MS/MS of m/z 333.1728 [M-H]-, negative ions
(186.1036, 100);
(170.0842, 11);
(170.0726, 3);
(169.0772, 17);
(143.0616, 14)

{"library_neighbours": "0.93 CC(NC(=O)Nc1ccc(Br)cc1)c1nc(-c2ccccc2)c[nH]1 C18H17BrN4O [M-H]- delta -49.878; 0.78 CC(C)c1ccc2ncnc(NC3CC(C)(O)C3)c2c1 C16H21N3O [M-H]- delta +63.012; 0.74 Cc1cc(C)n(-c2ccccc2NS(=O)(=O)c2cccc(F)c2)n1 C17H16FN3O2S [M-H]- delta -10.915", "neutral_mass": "334.1794", "formula": "C20H22N4O", "fragments": "186.1036 C11H12N3-; 170.0842 C11H10N2-; 170.0726 C10H8N3-; 169.0772 C11H9N2-; 143.0616 C9H7N2-", "groups": "urea, benzene ring, imidazole", "smiles": "CC(NC(=O)NCCc1ccccc1)c1nc(-c2ccccc2)c[nH]1", "instrument": "Bruker timsTOF Pro 2", "collision_energy": "40 eV", "ccs": "184.7"}
